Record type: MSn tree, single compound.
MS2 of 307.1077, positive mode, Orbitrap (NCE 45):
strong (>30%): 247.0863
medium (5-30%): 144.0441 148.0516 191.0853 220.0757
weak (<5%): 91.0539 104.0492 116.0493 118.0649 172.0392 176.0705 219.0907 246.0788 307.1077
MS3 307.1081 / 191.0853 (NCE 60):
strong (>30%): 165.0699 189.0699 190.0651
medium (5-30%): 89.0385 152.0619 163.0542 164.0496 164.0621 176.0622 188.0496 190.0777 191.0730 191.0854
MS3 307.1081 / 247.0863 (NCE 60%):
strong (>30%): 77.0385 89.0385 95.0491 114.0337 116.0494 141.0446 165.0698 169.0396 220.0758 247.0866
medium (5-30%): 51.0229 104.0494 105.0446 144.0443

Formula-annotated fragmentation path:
C18H15N2O3+, minus C2H4O2 gives C16H11N2O+
ADDUCT	[M+H]+
FORMULA	C18H14N2O3
SMILES	COC(=O)Cn1nc(-c2ccccc2)c2oc3ccccc3c21
